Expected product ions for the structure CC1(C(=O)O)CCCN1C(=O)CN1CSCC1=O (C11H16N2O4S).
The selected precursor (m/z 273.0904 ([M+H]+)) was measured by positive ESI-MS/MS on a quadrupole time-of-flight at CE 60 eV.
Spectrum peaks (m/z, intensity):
#Peak m/z	norm. int.	assignment
84.0810	58.8	C5H10N+
88.0220	100.0	C3H6NS+
96.0813	6.3	C6H10N+
116.0169	6.4	C4H6NOS+
CCS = 156.9
